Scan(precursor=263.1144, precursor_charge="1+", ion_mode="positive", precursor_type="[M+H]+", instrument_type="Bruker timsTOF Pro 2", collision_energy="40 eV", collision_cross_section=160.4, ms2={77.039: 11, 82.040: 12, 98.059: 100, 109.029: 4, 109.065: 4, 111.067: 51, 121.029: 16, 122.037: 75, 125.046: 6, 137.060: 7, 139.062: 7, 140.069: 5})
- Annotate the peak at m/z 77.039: C6H5+
- Characteristic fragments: 77.039 = phenyl
- Based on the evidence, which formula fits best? C12H14N4O3
- Annotation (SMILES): COc1ccccc1OCC(=O)Nc1n[nH]c(C)n1
- State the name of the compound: 2-(2-methoxyphenoxy)-N-(5-methyl-1H-1,2,4-triazol-3-yl)acetamide
